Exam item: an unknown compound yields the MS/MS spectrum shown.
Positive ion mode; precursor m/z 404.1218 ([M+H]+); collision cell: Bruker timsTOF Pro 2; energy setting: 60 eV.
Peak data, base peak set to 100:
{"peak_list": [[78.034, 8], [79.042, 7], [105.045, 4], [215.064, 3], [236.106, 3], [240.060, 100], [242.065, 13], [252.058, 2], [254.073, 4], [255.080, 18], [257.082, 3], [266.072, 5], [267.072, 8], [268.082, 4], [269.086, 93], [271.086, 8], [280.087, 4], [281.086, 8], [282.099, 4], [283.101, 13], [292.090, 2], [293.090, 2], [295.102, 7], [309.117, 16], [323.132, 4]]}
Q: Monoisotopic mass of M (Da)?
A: 403.1137
Q: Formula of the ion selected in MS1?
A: C18H22N5O2S2+
Q: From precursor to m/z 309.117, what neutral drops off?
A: CH5NO2S
Q: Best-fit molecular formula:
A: C18H21N5O2S2
Q: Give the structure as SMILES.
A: Cc1sc2nc(-c3cccnc3)nc(N3CCC(S(N)(=O)=O)CC3)c2c1C
